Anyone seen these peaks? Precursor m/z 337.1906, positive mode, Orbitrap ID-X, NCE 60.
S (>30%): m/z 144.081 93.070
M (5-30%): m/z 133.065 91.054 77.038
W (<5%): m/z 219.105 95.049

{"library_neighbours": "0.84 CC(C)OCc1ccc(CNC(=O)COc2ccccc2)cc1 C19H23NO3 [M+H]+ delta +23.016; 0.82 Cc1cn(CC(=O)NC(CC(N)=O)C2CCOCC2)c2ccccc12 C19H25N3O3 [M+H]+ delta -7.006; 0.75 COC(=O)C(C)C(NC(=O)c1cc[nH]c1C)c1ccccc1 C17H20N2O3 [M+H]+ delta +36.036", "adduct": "[M+H]+", "candidate_formulas": "C21H24N2O2 (-1.4 ppm), C14H21FN8O (+3.2 ppm), C14H24N8S (-3.4 ppm), C8H23F3N8O3 (-3.6 ppm); 16 CHNOPSFCl formulas within 5 ppm", "formula": "C21H24N2O2", "class": "Alkaloids and derivatives / Ibogan-type alkaloids", "np_class": "Alkaloids > Tryptophan alkaloids", "smiles": "CCC1=CC2CN3CCc4c([nH]c5ccccc45)C(C(=O)OC)(C2)C13", "name": "Catharanthine", "main_family": "Apocynaceae"}
